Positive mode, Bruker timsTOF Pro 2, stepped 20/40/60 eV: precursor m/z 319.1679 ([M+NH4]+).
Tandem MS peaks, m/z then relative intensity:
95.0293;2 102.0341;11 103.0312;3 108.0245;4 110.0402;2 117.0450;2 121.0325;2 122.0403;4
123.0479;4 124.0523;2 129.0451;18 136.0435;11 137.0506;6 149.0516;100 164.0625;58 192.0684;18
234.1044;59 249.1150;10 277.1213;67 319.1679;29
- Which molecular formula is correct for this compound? C14H23NO4S
- Structure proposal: CC1=C(C)CN(S(=O)(=O)CC2CC3COCC3O2)CC1
- Title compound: rac-1-{[(2R,3aR,6aS)-hexahydrofuro[2,3-c]furan-2-yl]methanesulfonyl}-4,5-dimethyl-1,2,3,6-tetrahydropyridine
